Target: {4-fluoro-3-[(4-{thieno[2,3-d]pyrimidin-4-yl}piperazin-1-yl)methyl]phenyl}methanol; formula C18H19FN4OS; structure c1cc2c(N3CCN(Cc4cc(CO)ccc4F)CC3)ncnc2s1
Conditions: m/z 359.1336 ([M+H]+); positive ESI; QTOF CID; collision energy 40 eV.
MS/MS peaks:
[178.044 100]|[139.056 77]|[123.061 20]|[204.059 20]|[218.062 16]|[176.029 7]|[137.016 6]|[180.041 6]|[144.081 5]|[165.036 5]|[359.133 4]|[135.002 4]|[152.027 4]|[91.054 4]|[151.032 4]|[170.097 4]
